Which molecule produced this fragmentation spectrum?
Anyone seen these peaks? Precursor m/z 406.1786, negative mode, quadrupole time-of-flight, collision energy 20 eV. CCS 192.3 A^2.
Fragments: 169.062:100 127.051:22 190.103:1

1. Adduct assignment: [M+HCOO]-
2. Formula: C19H24FN3O3
3. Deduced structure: CC(=O)NC(CCC(N)=O)C(=O)N1CC2(CCCC2)c2c(F)cccc21
